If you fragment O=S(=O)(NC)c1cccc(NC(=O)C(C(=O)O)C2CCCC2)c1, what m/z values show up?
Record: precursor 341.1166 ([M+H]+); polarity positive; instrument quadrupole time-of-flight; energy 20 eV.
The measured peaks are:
323.106 / 80, 295.111 / 254, 292.065 / 38, 255.044 / 112, 224.002 / 419, 213.033 / 231, 200.109 / 63, 189.049 / 48, 187.054 / 999, 156.012 / 229, 155.071 / 49, 111.080 / 79, 92.050 / 66, 87.008 / 48, 83.086 / 145, 81.070 / 50
CCS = 184.2
